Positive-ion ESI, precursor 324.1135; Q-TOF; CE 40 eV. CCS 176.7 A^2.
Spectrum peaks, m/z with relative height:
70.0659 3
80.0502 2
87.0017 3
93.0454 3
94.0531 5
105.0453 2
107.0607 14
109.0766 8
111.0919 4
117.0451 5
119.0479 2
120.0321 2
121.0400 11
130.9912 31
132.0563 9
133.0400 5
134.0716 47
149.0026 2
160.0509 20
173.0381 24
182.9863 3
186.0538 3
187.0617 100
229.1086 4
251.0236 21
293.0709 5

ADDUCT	[M+H]+
FORMULA	C13H17N5O3S
SMILES	CNC(=O)c1cccnc1NS(=O)(=O)c1cn(C(C)C)cn1
